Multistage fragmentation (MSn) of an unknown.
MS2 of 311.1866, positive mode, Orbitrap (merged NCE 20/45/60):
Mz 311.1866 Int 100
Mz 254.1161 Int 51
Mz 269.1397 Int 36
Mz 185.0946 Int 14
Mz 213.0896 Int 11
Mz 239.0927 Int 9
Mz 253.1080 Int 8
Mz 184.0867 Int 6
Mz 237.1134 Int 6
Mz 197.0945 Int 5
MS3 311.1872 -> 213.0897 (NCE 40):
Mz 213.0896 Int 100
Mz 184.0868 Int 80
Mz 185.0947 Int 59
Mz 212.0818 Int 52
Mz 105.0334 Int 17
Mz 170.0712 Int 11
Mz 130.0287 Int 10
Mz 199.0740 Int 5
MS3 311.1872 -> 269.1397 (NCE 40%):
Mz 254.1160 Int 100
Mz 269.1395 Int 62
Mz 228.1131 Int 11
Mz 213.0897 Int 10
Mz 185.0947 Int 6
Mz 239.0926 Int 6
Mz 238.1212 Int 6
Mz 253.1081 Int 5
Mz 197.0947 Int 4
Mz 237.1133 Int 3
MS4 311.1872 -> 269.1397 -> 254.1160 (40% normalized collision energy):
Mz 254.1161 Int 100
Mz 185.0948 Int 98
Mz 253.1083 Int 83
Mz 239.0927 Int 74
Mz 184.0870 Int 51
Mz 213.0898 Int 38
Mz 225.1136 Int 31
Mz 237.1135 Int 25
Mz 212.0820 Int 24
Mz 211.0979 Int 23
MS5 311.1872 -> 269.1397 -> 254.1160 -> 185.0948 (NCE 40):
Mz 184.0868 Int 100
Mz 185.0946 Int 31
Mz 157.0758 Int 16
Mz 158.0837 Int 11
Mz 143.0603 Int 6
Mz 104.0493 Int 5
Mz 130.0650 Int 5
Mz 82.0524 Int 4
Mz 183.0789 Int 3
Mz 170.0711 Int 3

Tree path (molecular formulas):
C18H23N4O+ -(C3H6)-> C15H17N4O+ -(CH3)-> C14H14N4O+ -(C3H3NO)-> C11H11N3+
Q: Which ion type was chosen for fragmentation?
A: [M+H]+
Q: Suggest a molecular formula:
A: C18H22N4O
Q: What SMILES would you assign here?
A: COc1ccccc1-c1c(C)nn2c(NC(C)C)cc(C)nc12
